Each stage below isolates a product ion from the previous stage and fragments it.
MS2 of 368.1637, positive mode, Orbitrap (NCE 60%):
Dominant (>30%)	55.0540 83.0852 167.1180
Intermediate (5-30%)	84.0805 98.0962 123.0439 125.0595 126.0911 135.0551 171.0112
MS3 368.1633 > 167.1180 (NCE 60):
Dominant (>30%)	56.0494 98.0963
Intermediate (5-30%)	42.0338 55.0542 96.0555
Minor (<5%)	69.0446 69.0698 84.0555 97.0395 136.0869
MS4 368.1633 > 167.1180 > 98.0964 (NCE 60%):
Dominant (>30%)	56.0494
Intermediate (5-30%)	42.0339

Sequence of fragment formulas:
C17H26N3O4S+ -(C8H11NO3S)-> C9H15N2O+ -(C3H3NO)-> C6H12N+
- Ionized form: [M+H]+
- From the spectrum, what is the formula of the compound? C17H25N3O4S
- SMILES: COc1ccc(S(=O)(=O)N2CC(NC(=O)N3CCC(C)CC3)C2)cc1
